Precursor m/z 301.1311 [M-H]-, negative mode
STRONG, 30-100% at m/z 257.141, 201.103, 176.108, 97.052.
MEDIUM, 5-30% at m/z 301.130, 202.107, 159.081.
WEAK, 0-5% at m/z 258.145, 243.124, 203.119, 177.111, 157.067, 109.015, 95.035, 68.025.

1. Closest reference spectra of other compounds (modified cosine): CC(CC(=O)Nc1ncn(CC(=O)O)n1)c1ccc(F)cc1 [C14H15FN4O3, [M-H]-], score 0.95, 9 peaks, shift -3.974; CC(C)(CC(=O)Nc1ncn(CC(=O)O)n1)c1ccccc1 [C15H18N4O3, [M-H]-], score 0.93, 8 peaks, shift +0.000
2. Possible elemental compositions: C15H18N4O3 (+1.6 ppm), C15H18F4N2 (-7.4 ppm), C8H23FN6OS2 (+8.3 ppm); 33 CHNOPSFCl formulas within 10 ppm
3. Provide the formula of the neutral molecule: C15H18N4O3
4. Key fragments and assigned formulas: 257.141 C14H17N4O-, 176.108 C11H14NO-, 97.052 C3H5N4-
5. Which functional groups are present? carboxylic acid; amide; benzene ring
6. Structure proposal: Cc1ccc(CCC(=O)Nc2ncn(CC(=O)O)n2)c(C)c1
7. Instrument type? Bruker timsTOF Pro 2
8. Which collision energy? 20/40/60 eV combined
9. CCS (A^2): 174.2
